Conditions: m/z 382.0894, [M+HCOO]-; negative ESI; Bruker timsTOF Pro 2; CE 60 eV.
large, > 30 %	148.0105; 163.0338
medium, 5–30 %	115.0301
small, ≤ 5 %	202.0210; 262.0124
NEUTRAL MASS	337.0919
PRECURSOR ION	C16H20N3O4S2-
FRAGMENTS	163.0338 C8H7N2S-, 148.0105 C7H4N2S-
FORMULA	C15H19N3O2S2
RDBE	8
GROUPS	amide, thiophene, pyrazole
SMILES	Cn1cc(C(=O)NCC2(S(C)=O)CCC2)c(-c2cccs2)n1
